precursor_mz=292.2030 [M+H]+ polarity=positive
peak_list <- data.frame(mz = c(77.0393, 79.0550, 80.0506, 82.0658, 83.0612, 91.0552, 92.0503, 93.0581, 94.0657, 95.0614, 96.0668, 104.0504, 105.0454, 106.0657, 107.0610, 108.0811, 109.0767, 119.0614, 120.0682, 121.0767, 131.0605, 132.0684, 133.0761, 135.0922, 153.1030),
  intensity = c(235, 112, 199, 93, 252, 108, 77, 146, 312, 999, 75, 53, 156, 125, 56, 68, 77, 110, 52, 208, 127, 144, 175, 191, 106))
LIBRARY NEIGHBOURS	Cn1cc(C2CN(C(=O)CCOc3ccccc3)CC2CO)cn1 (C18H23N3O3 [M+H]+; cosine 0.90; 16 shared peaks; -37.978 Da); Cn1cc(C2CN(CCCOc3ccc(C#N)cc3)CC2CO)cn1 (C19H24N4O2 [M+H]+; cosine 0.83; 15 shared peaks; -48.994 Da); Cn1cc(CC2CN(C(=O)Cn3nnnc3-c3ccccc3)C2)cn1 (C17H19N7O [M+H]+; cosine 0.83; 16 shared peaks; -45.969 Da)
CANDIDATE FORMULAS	C9H25N9S (+1.2 ppm), C14H30NO3P (-2.1 ppm), C16H25N3O2 (+3.6 ppm), C11H26ClN7 (+6.5 ppm), C9H22FN9O (+8.9 ppm); 9 CHNOPSFCl formulas within 10 ppm
FORMULA	C16H25N3O2
GROUPS	amide; alcohol; pyrrolidine; pyrazole
SMILES	Cn1cc(C2CN(C(=O)CCC3CCC3)CC2CO)cn1
INSTRUMENT	Bruker timsTOF Pro 2
COLLISION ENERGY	60 eV
CCS	176.7
